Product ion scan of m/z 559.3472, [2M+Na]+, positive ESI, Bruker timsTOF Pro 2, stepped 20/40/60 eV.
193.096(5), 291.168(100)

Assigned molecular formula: C14H24N2O3
Key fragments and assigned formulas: 291.168 C14H24N2NaO3+; 193.096 C8H14N2NaO2+
Best-matching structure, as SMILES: NC(=O)CC1CCN(C(=O)CC2(O)CCCCC2)C1
Identity: 2-{1-[2-(1-hydroxycyclohexyl)acetyl]pyrrolidin-3-yl}acetamide
